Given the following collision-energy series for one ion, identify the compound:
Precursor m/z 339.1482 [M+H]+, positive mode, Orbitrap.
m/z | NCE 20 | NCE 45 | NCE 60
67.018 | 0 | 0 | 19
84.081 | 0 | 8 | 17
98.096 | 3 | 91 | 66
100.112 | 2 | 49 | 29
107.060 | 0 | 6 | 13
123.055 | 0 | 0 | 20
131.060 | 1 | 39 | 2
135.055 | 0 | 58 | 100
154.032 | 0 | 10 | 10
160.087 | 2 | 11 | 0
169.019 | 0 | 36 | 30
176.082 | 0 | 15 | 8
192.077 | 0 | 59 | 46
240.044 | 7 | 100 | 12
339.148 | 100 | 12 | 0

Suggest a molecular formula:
C15H22N4O3S
What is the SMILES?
Cc1nnc(-c2c(C)[nH]c(C)c2S(=O)(=O)N2CCCC(C)C2)o1
Identified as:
1-{[2,5-dimethyl-4-(5-methyl-1,3,4-oxadiazol-2-yl)-1H-pyrrol-3-yl]sulfonyl}-3-methylpiperidine
